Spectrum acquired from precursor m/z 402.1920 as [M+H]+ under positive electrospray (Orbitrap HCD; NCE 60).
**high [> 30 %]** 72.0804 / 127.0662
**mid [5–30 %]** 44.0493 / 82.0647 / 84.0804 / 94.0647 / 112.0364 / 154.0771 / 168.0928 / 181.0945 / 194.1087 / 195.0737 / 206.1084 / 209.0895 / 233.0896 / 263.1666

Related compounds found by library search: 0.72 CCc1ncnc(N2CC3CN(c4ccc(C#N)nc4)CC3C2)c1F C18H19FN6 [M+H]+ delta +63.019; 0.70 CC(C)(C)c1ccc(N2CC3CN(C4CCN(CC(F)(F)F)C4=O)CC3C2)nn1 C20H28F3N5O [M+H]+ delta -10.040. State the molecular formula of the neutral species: C18H23F4N5O. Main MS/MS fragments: 127.0662 C6H8FN2+, 72.0804 C4H10N+, 44.0493 C2H6N+. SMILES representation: CCc1ncnc(N2CC3CN(C4CCN(CC(F)(F)F)C4=O)CC3C2)c1F.
